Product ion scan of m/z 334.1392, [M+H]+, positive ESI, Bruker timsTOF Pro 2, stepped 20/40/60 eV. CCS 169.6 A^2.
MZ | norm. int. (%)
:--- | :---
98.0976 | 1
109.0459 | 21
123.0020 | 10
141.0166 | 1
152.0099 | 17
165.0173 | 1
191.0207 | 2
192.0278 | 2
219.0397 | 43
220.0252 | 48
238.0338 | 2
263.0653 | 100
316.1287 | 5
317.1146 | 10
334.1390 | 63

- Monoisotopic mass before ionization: 333.1311
- Looking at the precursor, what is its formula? C17H21FN3OS+
- Assign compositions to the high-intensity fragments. 317.1146 C17H18FN2OS+; 316.1287 C17H19FN3S+; 263.0653 C13H12FN2OS+; 220.0252 C11H7FNOS+; 219.0397 C11H8FN2S+; 109.0459 C7H6F+
- Composition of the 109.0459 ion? C7H6F+
- In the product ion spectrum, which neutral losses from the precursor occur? H3N (ammonia) to 317.1146, H2O (water) to 316.1287
- Can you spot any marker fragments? 109.0459 = fluorobenzyl
- Which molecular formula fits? C17H20FN3OS
- Total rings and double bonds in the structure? 9
- What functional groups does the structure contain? amide, secondary amine, benzene ring, piperazine, thiazole, aryl fluoride
- What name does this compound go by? 1-{2-[(3-fluorophenyl)methyl]-1,3-thiazole-4-carbonyl}-3,3-dimethylpiperazine
- Any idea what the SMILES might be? CC1(C)CN(C(=O)c2csc(Cc3cccc(F)c3)n2)CCN1
